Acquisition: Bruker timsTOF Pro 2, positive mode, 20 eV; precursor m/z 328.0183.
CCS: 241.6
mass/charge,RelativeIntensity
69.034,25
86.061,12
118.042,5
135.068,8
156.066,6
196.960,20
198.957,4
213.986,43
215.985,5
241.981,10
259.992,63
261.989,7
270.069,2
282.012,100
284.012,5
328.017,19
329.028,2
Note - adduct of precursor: [M+H]+
Anyone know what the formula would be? C13H14BrNO4
Fragment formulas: 282.012 C12H13BrNO2+; 259.992 C9H11BrNO3+; 213.986 C8H9BrNO+; 196.960 C8H6BrO+; 69.034 C4H5O+
Can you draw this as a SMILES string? O=C(NCC(Oc1ccc(Br)cc1)C(=O)O)C1CC1
